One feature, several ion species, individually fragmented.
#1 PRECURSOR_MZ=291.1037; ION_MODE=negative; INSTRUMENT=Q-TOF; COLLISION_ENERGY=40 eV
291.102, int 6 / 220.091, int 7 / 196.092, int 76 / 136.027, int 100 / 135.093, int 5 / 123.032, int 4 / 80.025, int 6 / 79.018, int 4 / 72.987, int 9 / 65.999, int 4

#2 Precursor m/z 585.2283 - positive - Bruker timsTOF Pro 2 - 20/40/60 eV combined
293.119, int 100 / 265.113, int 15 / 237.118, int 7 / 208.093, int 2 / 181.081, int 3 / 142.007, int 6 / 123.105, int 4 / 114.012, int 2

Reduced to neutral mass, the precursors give 292.1110 from 291.1037 as [M-H]-; 292.1105 from 585.2283 as [2M+H]+.
formula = C12H16N6OS
fragments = from the [2M+H]+ precursor, 293.119 C12H17N6OS+, 181.081 C9H13N2S+, 142.007 C4H4N3OS+
smiles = O=C(Nc1nnc(CC2CCCCC2)s1)c1c[nH]nn1
